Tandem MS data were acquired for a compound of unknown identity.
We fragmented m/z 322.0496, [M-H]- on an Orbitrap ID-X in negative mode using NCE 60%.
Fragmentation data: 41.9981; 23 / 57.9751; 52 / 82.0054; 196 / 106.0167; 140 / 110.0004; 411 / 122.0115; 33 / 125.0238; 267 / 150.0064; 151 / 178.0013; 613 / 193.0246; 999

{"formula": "C13H13N3O5S", "name": "5-methoxy-4-oxo-N-(5-tetrahydro-2-furanyl-1,3,4-thiadiazol-2-yl)-4H-pyran-2-carboxamide", "smiles": "COc1coc(C(=O)Nc2nnc(C3CCCO3)s2)cc1=O"}
